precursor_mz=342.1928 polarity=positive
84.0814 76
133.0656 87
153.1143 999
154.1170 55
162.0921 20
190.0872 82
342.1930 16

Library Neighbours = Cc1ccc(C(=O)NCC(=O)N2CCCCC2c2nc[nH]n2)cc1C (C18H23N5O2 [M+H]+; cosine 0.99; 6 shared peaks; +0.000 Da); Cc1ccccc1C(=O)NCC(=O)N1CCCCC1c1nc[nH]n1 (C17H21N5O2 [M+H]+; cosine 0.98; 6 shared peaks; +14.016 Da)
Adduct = [M+H]+
Neutral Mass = 341.1852
Formula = C18H23N5O2
Fragments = 190.0872 C11H12NO2+, 153.1143 C7H13N4+, 133.0656 C9H9O+, 84.0814 C5H10N+
Diagnostic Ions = 84.0814 = tetrahydropyridinium (piperidine type)
Smiles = Cc1cc(C)cc(C(=O)NCC(=O)N2CCCCC2c2nc[nH]n2)c1
Instrument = Bruker timsTOF Pro 2
Collision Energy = 20 eV
Ccs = 187.1
